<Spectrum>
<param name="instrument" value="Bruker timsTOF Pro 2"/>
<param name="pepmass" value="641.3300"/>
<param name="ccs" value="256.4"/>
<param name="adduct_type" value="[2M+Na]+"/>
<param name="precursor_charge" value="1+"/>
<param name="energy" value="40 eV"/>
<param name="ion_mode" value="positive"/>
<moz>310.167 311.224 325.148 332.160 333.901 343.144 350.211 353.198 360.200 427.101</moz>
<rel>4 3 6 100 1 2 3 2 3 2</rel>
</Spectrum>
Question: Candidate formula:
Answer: C15H23N3O4
